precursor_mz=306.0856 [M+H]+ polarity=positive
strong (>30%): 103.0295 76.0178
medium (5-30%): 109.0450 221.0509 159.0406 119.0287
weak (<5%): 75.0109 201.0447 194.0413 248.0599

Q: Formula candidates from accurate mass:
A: C15H10F3N3O (+2.4 ppm), C18H9F2N3 (+6.1 ppm), C11H17FN3O2PS (+6.6 ppm), C14H12FN3O4 (-9.4 ppm); 56 CHNOPSFCl formulas within 10 ppm
Q: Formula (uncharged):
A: C15H10F3N3O
Q: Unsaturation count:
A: 11
Q: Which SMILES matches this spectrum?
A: Cc1c(NC(=O)c2ccc(C#N)cn2)cccc1C(F)(F)F
Q: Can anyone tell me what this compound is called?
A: 5-cyano-N-[2-methyl-3-(trifluoromethyl)phenyl]pyridine-2-carboxamide
Q: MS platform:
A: Bruker timsTOF Pro 2
Q: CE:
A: 60 eV
Q: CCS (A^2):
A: 169.4
